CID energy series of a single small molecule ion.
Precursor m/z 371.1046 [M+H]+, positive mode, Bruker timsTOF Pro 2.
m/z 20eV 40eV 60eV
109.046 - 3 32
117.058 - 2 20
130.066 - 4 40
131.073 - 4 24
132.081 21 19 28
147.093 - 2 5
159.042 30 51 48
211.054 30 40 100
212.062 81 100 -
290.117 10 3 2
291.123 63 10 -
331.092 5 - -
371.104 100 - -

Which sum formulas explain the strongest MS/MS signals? 291.123 C17H16F3N+; 212.062 C9H12N2O2S+; 159.042 C8H6F3+; 131.073 C9H9N+. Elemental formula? C17H17F3N2O2S. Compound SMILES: NS(=O)(=O)c1ccc2c(c1)N(Cc1ccccc1C(F)(F)F)CCC2. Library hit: 1-{[2-(trifluoromethyl)phenyl]methyl}-1,2,3,4-tetrahydroquinoline-7-sulfonamide.
